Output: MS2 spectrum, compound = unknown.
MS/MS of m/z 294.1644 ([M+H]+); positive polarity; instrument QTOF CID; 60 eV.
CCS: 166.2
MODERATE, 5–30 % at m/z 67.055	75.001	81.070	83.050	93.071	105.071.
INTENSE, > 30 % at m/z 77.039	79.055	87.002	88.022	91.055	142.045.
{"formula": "C15H23N3OS", "smiles": "CCc1nsc(N2CC3(CCC3)C2C2CCOCC2)n1"}
